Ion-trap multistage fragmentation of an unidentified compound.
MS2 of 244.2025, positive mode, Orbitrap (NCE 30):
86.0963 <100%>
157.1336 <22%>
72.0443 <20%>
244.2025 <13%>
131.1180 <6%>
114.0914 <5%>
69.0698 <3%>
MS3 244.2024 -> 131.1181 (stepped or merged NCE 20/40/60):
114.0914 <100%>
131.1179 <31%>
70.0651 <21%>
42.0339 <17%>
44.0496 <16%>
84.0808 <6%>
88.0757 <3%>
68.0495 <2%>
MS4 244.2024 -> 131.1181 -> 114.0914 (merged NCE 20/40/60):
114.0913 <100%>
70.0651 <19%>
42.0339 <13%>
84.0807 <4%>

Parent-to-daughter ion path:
C12H26N3O2+ -(C6H11NO)-> C6H15N2O+ -(H3N)-> C6H12NO+
ADDUCT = [M+H]+
FORMULA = C12H25N3O2
SMILES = CCC(C)C(N)C(=O)NCCN1CCOCC1
